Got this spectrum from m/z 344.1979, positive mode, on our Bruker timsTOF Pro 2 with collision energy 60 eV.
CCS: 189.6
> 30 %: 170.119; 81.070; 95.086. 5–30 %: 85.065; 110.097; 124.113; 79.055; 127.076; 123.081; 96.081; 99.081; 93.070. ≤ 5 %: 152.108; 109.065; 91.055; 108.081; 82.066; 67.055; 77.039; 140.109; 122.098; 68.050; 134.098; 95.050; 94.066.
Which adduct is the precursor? [M+H]+. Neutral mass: 343.1896. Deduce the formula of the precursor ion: C19H26N3O3+. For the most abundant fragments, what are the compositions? 170.119 C9H16NO2+, 110.097 C7H12N+, 95.086 C7H11+, 85.065 C5H9O+, 81.070 C6H9+. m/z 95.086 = C7H11+. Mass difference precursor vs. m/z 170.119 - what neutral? C10H10N2O. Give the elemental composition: C19H25N3O3. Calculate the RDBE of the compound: 9. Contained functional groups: carboxylic acid, tertiary amine, benzene ring. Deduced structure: CCc1ccc(-c2noc(CN3CCCC(CC(=O)O)CC3)n2)cc1.
